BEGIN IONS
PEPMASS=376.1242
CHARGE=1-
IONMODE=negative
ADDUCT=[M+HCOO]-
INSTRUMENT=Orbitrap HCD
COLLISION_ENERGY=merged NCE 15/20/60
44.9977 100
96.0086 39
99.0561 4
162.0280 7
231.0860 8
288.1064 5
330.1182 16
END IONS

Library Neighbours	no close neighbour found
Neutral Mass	331.1256
Formula	C13H16F3N5O2
Fragments	330.1182 C13H15F3N5O2-, 231.0860 C9H10F3N4-, 162.0280 C5H3F3N3-, 99.0561 C4H7N2O-, 96.0086 C4H2NO2-
Smiles	c1(N2CCN(C(=O)CNC(C)=O)CC2)cc(C(F)(F)F)ncn1
